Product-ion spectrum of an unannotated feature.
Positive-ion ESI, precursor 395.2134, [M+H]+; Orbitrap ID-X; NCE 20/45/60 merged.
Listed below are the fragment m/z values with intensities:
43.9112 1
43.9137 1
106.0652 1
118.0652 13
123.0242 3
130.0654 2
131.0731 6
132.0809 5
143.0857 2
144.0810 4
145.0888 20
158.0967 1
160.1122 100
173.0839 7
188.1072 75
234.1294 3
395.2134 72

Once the [M+H]+ adduct is accounted for, M = 395.2134 - 1.0073 = 394.2061 Da.
Formula: C24H27FN2O2, +1.2 ppm, RDBE 12 (one of 33 candidates at 5 ppm).
Fragments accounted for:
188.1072 C12H14NO+, loss of C12H14FNO
173.0839 C11H11NO+, loss of C13H17FNO
160.1122 C11H14N+, loss of C13H14FNO2
145.0888 C10H11N+, loss of C14H17FNO2
144.0810 C10H10N+, loss of C14H18FNO2
132.0809 C9H10N+, loss of C15H18FNO2
131.0731 C9H9N+, loss of C15H19FNO2
118.0652 C8H8N+, loss of C16H20FNO2
The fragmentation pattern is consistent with O=C1N(CCN2CCC(C(=O)c3ccc(F)cc3)CC2)c2ccccc2C1(C)C, formula C24H27FN2O2.
